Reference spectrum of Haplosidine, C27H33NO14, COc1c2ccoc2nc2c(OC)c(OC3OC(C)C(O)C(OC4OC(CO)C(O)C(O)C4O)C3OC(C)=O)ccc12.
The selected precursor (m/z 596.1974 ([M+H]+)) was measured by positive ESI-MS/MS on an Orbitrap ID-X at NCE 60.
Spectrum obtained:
- 83.0490	0.03 C5H7O+
- 85.0283	0.08 C4H5O2+
- 216.0294	0.06
- 231.0527	1.00 C12H9NO4+
- 246.0762	0.26 C13H12NO4+
